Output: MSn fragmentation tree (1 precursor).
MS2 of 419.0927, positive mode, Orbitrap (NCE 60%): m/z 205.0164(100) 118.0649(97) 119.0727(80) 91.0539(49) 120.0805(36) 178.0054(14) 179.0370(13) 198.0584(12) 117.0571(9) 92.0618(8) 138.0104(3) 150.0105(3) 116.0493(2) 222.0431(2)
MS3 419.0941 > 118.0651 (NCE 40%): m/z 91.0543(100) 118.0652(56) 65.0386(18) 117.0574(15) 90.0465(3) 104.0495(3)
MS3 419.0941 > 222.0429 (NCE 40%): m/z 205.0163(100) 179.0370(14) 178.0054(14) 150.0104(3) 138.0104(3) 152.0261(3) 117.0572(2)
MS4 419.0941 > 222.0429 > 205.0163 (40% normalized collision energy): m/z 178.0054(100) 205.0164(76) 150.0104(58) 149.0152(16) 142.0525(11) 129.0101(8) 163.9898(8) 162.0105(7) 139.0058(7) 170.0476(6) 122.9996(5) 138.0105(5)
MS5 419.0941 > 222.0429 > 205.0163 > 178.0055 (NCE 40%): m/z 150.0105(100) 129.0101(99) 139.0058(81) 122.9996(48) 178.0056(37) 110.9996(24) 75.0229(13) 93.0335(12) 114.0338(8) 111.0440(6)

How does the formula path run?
C19H20ClN4O3S+ -(C11H12ClN3O3S)-> C8H8N+
C19H20ClN4O3S+ -(C9H11NO2S)-> C10H9ClN3O+ -(H3N)-> C10H6ClN2O+ -(CHN)-> C9H5ClNO+
1. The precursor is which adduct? [M+H]+
2. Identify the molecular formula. C19H19ClN4O3S
3. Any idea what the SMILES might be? c1cc(NS(C)(=O)=O)cc(C(C)NC(=O)c2cn[nH]c2-c2ccc(Cl)cc2)c1
